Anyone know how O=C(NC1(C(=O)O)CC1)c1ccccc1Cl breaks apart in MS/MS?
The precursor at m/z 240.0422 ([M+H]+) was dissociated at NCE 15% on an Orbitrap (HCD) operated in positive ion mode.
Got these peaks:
strong (>30%): 138.9945 [C7H4ClO+]
medium (5-30%): 56.0495 [C3H6N+] 194.0367 [C10H9ClNO+] 222.0317 [C11H9ClNO2+] 240.0420 [C11H11ClNO3+]
